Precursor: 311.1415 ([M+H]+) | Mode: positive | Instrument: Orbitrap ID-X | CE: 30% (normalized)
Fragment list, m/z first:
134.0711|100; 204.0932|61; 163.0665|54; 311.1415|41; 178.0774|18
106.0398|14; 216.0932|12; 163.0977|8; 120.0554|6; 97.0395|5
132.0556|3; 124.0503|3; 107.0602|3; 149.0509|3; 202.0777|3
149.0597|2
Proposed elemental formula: C16H15FN6
Structure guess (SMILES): CN(c1ncnc2ccc(F)cc12)C1CN(c2cnccn2)C1
